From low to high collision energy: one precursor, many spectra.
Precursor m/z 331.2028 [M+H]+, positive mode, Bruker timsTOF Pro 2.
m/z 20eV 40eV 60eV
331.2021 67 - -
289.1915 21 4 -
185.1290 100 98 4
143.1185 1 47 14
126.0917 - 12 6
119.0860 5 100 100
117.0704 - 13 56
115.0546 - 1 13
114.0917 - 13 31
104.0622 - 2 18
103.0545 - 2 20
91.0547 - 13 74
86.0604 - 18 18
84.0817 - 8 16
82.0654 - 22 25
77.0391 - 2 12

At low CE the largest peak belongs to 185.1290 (C9H17N2O2+); by high CE, 119.0860 (C9H11+) is largest.
Q: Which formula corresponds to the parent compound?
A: C19H26N2O3
Q: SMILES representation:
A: CCc1ccccc1CC(=O)N1CCC2OCCN(C(C)=O)C2C1
